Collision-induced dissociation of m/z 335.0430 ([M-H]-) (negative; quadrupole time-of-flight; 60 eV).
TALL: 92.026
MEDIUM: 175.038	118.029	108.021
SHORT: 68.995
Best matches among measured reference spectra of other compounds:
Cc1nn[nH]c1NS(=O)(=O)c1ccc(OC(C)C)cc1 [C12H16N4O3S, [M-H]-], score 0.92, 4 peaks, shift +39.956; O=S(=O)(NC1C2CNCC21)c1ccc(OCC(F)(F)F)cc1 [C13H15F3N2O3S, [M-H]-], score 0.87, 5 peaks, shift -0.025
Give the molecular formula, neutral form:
C11H11F3N4O3S
Fragment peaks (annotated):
175.038 C8H6F3O-; 68.995 CF3-
Annotation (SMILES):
Cc1nn[nH]c1NS(=O)(=O)c1ccc(OCC(F)(F)F)cc1
Chemical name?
N-(4-methyl-1H-1,2,3-triazol-5-yl)-4-(2,2,2-trifluoroethoxy)benzene-1-sulfonamide
